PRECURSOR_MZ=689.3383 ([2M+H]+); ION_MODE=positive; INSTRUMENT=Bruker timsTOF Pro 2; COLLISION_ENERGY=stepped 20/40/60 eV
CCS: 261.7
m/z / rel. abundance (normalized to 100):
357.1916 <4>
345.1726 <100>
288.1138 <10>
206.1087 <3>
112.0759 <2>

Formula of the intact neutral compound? C18H21FN4O2
Annotation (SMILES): CCN1CC(C(=O)N2CCN(c3ccc(C#N)cc3F)CC2)CC1=O
